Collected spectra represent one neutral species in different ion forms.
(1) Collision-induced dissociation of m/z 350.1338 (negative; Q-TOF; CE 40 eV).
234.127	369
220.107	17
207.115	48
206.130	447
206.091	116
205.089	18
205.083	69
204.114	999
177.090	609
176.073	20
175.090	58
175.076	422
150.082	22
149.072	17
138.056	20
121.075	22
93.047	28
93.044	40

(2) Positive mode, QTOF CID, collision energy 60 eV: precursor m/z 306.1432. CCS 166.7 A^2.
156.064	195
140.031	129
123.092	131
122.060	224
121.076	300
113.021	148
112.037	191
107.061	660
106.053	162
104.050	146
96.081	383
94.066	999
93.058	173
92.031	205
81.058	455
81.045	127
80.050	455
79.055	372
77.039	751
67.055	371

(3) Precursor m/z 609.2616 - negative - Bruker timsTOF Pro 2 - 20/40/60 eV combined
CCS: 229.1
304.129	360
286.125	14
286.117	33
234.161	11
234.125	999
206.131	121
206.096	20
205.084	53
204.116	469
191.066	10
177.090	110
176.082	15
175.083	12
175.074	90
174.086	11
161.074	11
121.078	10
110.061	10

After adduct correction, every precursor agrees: 305.1356 from 350.1338 as [M+HCOO]-, 305.1359 from 306.1432 as [M+H]+, 305.1344 from 609.2616 as [2M-H]-.
{"formula": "C13H18F3N3O2", "fragments": "from the [M+HCOO]- precursor, 206.130 C11H16N3O-; 206.091 C8H11F3N3-; 204.114 C11H14N3O-", "smiles": "CCN(CC(O)C(F)(F)F)C(=O)c1cncnc1C(C)C"}
